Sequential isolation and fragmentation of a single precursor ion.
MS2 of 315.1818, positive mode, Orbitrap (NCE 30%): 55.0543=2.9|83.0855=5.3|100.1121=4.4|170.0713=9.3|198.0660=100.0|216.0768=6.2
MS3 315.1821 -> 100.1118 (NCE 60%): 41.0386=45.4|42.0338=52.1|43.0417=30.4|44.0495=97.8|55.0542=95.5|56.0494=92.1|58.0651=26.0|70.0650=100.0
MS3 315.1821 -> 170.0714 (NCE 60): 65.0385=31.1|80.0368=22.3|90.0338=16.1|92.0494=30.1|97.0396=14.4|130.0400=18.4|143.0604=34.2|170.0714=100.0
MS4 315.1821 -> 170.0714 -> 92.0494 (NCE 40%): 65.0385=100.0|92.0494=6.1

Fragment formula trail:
C17H23N4O2+ -(C11H9N3O2)-> C6H14N+
C17H23N4O2+ -(C7H15NO2)-> C10H8N3+ -(C4H2N2)-> C6H6N+
- Fragmented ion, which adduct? [M+H]+
- Formula: C17H22N4O2
- SMILES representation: CCC(C)C(CO)NC(=O)c1cccc(Nc2ncccn2)c1
